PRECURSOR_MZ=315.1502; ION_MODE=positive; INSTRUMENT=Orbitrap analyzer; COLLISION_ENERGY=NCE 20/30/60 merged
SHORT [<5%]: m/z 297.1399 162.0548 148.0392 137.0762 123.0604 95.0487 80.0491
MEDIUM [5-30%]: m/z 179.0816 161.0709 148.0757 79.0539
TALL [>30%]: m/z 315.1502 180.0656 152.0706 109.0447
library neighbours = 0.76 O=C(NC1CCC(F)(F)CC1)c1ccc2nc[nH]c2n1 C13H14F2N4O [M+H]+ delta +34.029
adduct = [M+H]+
candidate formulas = C18H19FN2O2 (-0.4 ppm), C19H23O2P (-2.0 ppm), C13H20ClFN6 (+2.3 ppm), C15H20F2N2O3 (-4.1 ppm); 21 CHNOPSFCl formulas within 5 ppm
formula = C18H19FN2O2
groups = amide, benzene ring, pyridine, aryl fluoride
smiles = CC(Cc1ccccc1F)NC(=O)c1cc2c(cn1)OCCC2
